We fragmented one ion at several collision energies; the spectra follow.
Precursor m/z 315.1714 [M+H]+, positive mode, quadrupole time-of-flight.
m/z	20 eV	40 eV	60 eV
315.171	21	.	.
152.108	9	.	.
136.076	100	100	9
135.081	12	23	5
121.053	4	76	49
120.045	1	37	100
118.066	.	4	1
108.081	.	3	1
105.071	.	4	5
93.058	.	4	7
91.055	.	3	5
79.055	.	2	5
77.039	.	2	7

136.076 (C8H10NO+) dominates at low energy and 120.045 (C7H6NO+) at high energy.
Fragments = 136.076 C8H10NO+; 135.081 C9H11O+; 121.053 C7H7NO+; 120.045 C7H6NO+
Formula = C18H22N2O3
Smiles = COc1ccc(CCNC(=O)CNc2ccccc2OC)cc1
Name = 2-[(2-methoxyphenyl)amino]-N-[2-(4-methoxyphenyl)ethyl]acetamide
